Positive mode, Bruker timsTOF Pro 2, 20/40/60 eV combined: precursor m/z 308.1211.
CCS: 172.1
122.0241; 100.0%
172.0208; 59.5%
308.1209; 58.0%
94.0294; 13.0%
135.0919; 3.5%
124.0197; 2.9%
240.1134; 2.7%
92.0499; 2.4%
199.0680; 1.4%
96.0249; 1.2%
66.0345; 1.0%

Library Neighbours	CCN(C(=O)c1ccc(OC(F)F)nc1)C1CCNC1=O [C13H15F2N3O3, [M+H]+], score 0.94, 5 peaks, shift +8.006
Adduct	[M+H]+
Formula	C15H15F2N3O2
Precursor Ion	C15H16F2N3O2+
Fragments	172.0208 C7H4F2NO2+, 135.0919 C8H11N2+, 122.0241 C6H4NO2+
Smiles	c1ccc(CN(CC)C(=O)c2ccc(OC(F)F)nc2)nc1
Name	6-(difluoromethoxy)-N-ethyl-N-[(pyridin-2-yl)methyl]pyridine-3-carboxamide
